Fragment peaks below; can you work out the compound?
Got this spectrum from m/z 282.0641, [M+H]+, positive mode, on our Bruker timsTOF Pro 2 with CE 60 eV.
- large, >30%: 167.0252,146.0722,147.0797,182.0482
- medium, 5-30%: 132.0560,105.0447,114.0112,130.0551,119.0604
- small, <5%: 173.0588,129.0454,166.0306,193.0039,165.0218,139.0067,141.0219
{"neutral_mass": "281.0567", "precursor_ion": "C12H13ClN3O3+", "fragments": "182.0482 C8H9ClN3+, 165.0218 C8H6ClN2+, 146.0722 C8H8N3+, 132.0560 C7H6N3+, 129.0454 C8H5N2+", "formula": "C12H12ClN3O3", "rdbe": "8", "groups": "carboxylic acid, amide, benzene ring, imidazole, aryl chloride", "smiles": "Cn1c(NC(=O)CCC(=O)O)nc2cc(Cl)ccc21"}
